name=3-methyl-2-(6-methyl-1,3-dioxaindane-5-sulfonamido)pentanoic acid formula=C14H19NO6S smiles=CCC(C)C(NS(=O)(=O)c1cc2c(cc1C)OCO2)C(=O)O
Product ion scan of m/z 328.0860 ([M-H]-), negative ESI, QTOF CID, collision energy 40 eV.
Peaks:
135.0451  100.0
214.0186  82.8
199.0071  67.2
105.0347  40.0
186.0231  8.4
77.9655  3.6
107.0497  2.6
122.0599  2.1
